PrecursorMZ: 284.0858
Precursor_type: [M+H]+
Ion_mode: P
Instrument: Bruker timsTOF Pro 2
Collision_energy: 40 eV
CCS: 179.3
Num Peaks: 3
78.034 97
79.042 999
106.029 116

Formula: C15H13N3OS
Fragments: 79.042 C5H5N+; 78.034 C5H4N+
Smiles: CSCc1ccc(-c2noc(-c3ccncc3)n2)cc1
